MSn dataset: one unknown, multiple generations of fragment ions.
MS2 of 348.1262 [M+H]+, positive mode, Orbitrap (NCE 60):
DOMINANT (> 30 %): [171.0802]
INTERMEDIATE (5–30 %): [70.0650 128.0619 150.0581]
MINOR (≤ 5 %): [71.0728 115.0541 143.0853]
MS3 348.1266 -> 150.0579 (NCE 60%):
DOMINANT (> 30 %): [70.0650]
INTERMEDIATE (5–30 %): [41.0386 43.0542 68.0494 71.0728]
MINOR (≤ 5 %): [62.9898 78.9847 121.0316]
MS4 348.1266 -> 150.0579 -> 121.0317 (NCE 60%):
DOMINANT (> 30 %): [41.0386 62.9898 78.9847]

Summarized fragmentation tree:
C18H22NO4S+ -(C13H10O2)-> C5H12NO2S+ -(CH3N)-> C4H9O2S+
{"formula": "C18H21NO4S", "smiles": "CS(=O)(=O)C1CCN(C(=O)Cc2coc3cc4c(cc23)CCC4)C1"}
